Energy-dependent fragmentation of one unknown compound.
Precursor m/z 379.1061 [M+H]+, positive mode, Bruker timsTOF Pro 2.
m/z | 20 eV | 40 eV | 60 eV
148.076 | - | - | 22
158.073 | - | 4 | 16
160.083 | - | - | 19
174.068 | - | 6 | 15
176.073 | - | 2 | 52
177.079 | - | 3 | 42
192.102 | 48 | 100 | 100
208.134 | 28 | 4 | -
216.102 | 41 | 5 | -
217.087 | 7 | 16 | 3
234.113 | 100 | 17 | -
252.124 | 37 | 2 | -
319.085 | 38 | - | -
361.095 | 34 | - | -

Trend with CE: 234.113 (C13H16NO3+) dominant early, 192.102 (C11H14NO2+) dominant late.
Fragments	361.095 C18H18ClN2O4+; 319.085 C16H16ClN2O3+; 252.124 C13H18NO4+; 234.113 C13H16NO3+; 217.087 C13H13O3+; 216.102 C13H14NO2+; 208.134 C12H18NO2+; 192.102 C11H14NO2+
Formula	C18H19ClN2O5
Smiles	COc1cc2c(cc1OC)C(CC(=O)O)N(C(=O)c1cc(Cl)c[nH]1)CC2
